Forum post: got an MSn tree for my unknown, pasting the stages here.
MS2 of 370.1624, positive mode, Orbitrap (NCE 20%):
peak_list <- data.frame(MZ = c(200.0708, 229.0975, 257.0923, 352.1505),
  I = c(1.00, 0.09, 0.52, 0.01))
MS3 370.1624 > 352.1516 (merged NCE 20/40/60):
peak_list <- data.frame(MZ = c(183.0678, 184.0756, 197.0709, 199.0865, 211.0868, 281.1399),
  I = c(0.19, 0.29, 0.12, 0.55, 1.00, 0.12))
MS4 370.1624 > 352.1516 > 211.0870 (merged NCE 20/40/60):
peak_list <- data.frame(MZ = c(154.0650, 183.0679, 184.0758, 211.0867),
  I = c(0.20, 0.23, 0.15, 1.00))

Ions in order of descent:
C17H20N7O3+ -(H2O)-> C17H18N7O2+ -(C4H7N5O)-> C13H11N2O+
Which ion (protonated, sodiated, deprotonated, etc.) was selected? [M+H]+
What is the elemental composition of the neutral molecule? C17H19N7O3
Propose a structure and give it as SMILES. CC12CCC(=O)N1c1ccccc1C(=O)N2CC(=O)NCCn1ncnn1
